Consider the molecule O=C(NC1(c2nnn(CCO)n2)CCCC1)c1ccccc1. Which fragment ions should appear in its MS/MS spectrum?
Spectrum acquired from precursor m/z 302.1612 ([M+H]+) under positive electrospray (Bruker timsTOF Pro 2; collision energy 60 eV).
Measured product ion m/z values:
67.0547 2 C5H7+; 77.0391 100 C6H5+; 79.0547 21 C6H7+; 81.0445 2; 81.0701 4; 94.0657 10 C6H8N+; 105.0342 38 C7H5O+; 137.0835 10 C6H9N4+
